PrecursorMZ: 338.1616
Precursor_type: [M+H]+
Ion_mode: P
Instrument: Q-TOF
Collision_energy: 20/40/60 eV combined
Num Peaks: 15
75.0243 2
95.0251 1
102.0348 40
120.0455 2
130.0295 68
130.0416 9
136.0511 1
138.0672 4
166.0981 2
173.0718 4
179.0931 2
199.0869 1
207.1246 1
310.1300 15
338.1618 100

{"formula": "C18H19N5O2", "smiles": "CCOc1ccnc(N2CCN(C(=O)c3ccc(C#N)cc3)CC2)n1"}
